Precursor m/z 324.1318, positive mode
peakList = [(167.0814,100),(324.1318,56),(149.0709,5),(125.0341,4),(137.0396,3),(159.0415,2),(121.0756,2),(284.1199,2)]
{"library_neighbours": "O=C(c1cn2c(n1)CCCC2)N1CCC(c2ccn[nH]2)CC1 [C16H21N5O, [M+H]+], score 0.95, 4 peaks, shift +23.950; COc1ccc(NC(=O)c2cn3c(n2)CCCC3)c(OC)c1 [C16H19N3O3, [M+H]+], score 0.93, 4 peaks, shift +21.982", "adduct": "[M+H]+", "formula": "C16H16F3N3O", "precursor_ion": "C16H17F3N3O+", "fragments": "149.0709 C8H9N2O+", "smiles": "O=C(NCc1ccccc1C(F)(F)F)c1cn2c(n1)CCCC2", "name": "N-{[2-(TRIFLUOROMETHYL)PHENYL]METHYL}-5H,6H,7H,8H-IMIDAZO[1,2-A]PYRIDINE-2-CARBOXAMIDE", "instrument": "Orbitrap ID-X", "collision_energy": "NCE 20/30/45/60 merged"}
